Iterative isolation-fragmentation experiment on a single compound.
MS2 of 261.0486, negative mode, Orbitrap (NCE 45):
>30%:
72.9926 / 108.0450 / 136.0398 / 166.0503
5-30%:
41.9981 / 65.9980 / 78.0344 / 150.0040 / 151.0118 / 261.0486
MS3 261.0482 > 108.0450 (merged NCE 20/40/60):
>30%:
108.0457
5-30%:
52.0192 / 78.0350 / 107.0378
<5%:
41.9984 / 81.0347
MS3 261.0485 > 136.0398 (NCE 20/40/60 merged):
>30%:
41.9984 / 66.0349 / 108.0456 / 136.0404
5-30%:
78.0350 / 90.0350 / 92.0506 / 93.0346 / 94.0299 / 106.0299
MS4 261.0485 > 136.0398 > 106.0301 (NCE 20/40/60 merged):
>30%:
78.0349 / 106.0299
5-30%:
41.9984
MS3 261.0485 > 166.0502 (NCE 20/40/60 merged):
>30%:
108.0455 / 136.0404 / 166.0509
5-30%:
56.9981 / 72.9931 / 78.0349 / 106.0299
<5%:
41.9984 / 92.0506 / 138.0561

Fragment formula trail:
C10H8F3N2O3- -(C4H2F3NO2)-> C6H6NO-
1. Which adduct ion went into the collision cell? [M-H]-
2. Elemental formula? C10H9F3N2O3
3. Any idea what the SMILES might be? c1(C(F)(F)F)cc(NC(=O)C2C3COCC32)on1
